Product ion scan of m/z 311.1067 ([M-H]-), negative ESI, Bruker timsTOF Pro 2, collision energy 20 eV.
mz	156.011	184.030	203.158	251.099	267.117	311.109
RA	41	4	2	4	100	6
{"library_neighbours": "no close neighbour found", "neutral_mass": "312.1144", "candidate_formulas": "C14H20N2O4S (-1.3 ppm), C11H18F6O3 (-6.5 ppm), C13H25ClO4S (-7.1 ppm); 50 CHNOPSFCl formulas within 10 ppm", "formula": "C14H20N2O4S", "fragments": "267.117 C13H19N2O2S-, 251.099 C13H17NO2S-", "smiles": "C1CCCCCCN1c1ccc(S(N)(=O)=O)cc1C(=O)O"}
